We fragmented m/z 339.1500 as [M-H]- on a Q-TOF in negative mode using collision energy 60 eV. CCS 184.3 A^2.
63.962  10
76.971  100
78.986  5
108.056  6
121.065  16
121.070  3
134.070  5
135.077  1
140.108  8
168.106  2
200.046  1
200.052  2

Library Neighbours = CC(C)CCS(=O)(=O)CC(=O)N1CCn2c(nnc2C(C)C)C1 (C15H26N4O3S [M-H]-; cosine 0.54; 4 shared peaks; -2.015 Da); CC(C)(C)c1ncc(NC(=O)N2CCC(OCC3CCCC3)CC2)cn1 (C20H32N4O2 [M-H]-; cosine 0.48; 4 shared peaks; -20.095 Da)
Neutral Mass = 340.1569
Formula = C15H24N4O3S
Fragments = 140.108 C8H14NO-, 121.065 C8H9O-, 108.056 C5H6N3-, 76.971 CHO2S-, 63.962 O2S-
Groups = amide, sulfone
Smiles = CC1CCCCC1NC(=O)CS(=O)(=O)c1nnc(C2CC2)n1C
